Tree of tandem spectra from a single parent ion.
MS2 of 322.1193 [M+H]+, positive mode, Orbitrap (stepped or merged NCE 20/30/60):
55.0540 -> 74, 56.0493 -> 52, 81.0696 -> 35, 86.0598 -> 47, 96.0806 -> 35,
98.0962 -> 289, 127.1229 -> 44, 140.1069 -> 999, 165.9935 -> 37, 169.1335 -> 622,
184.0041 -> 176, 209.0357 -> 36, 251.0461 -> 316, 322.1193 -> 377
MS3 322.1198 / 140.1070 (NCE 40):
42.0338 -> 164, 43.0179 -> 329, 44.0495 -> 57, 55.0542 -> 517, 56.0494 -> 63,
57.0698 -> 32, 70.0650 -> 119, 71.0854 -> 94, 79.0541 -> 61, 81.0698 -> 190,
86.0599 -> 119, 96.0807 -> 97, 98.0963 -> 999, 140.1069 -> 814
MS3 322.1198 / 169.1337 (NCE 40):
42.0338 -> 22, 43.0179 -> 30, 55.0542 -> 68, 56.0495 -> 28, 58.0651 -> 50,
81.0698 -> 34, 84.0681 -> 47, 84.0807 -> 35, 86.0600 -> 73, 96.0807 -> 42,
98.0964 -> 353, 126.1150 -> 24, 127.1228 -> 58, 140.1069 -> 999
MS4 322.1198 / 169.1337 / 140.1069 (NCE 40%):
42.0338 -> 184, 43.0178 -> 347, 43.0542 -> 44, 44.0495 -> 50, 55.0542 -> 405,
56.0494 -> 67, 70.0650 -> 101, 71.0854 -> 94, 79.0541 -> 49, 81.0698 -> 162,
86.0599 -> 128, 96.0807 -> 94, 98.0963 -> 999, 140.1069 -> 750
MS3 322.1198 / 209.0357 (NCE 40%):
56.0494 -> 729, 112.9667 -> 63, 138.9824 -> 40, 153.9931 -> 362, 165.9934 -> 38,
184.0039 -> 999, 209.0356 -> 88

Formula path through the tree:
C13H19F3N3OS+, minus C5H5F3N2S gives C8H14NO+
C13H19F3N3OS+, minus C4H2F3NS gives C9H17N2O+, minus CH3N gives C8H14NO+
C13H19F3N3OS+, minus C6H11NO gives C7H8F3N2S+
Anyone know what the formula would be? C13H18F3N3OS
What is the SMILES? CC(=O)N1CCN(Cc2ncc(C(F)(F)F)s2)C(C)(C)C1
